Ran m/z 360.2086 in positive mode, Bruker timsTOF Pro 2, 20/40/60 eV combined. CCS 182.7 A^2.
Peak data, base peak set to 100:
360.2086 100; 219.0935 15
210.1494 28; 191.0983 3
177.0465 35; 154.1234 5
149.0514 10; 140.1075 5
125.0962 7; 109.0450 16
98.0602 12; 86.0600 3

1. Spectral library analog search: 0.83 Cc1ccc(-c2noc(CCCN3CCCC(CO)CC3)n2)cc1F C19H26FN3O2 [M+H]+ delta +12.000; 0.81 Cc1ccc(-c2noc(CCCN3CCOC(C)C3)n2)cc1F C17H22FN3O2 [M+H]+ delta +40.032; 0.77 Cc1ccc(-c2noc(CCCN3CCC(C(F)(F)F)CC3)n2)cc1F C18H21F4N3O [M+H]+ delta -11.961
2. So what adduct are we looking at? [M+H]+
3. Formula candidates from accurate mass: C20H26FN3O2 (+1.2 ppm), C10H24F3N9O2 (+2.3 ppm), C12H30FN5O4S (+3.0 ppm); 40 CHNOPSFCl formulas within 10 ppm
4. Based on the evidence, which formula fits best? C20H26FN3O2
5. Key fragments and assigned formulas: 219.0935 C12H12FN2O+; 177.0465 C9H6FN2O+; 109.0450 C7H6F+
6. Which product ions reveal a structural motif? 109.0450 = fluorobenzyl
7. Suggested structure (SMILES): Cc1ccc(-c2noc(CCCN3CCC(C4(O)CC4)CC3)n2)cc1F
